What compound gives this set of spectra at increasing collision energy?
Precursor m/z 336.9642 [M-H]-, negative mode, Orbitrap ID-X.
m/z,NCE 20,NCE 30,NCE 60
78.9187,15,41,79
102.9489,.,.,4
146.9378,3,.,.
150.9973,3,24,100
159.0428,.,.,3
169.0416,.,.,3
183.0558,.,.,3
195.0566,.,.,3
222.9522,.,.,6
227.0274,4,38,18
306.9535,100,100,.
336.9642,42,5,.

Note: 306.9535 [C12H8BrN2OS-] is the top peak at low CE, replaced by 150.9973 [C6H3N2OS-] once the energy is high.
Assign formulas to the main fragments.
306.9535 C12H8BrN2OS-; 227.0274 C12H7N2OS-; 150.9973 C6H3N2OS-; 78.9187 Br-
What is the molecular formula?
C13H11BrN2O2S
Annotation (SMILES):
c1cccc(C(=O)Nc2nc3c(s2)COCC3)c1Br
